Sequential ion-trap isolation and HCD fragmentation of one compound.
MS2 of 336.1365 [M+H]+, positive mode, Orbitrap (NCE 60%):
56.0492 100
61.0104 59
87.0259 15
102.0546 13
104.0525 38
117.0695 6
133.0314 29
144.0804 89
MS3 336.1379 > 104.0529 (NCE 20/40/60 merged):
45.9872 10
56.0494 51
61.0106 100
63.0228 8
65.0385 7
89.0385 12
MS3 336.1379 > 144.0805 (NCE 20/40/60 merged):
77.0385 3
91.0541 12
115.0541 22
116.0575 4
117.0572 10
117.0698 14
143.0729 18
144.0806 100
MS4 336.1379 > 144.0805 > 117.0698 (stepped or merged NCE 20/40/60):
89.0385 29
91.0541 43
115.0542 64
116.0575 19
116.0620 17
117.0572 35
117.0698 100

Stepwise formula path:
C16H22N3O3S+ -(C12H12N2O3)-> C4H10NS+
C16H22N3O3S+ -(C6H12N2O3S)-> C10H10N+ -(CHN)-> C9H9+
- Elemental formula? C16H21N3O3S
- How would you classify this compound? Organic acids and derivatives > Carboxylic acids and derivatives
- Molecular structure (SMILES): CSCCC(NC(=O)NCCc1c[nH]c2ccccc12)C(=O)O
